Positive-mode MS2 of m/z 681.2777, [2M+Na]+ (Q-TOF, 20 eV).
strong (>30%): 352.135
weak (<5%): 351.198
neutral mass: 329.1449
formula: C19H23NO2S
